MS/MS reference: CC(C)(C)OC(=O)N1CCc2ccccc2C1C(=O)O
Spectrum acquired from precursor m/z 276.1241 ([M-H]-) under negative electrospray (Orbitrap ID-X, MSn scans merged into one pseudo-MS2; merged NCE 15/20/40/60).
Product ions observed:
41.998:24[CNO-] 57.034:3[C3H5O-] 73.065:4[C4H9O-] 91.055:22[C7H7-] 117.035:2[C8H5O-] 117.055:3 119.050:28[C8H7O-] 130.066:6[C9H8N-] 146.061:100[C9H8NO-] 175.063:5[C10H9NO2-] 232.133:5[C14H18NO2-] 246.113:2[C14H16NO3-]
